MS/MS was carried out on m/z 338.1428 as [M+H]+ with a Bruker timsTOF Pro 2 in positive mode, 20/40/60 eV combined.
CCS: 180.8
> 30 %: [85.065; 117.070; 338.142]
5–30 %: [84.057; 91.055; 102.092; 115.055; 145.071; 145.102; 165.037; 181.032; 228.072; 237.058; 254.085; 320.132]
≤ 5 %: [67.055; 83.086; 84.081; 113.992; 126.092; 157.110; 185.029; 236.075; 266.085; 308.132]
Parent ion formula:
C17H24NO4S+
How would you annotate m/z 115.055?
C9H7+
Going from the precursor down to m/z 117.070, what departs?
C8H15NO4S
Elemental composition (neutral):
C17H23NO4S
What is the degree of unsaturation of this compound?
7
Any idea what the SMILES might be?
CC(C(=O)NCC1CCCO1)S(=O)(=O)c1ccc2c(c1)CCC2
